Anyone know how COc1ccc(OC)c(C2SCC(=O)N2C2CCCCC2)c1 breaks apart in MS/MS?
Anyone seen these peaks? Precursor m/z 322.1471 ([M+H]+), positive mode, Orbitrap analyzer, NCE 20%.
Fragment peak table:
83.085/4
98.096/3
104.016/22
151.075/36
166.086/32
167.070/2
186.095/20
240.069/100
248.165/18
322.147/47
